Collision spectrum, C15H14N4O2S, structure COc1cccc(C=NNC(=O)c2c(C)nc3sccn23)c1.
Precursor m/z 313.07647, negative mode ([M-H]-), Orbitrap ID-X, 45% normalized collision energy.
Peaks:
- s (over 30%): 41.99800 [CNO-], 137.01708
- m (5 to 30%): 162.01215, 118.02918 [C7H4NO-], 57.97506, 147.04448, 135.00163 [C6H3N2S-]
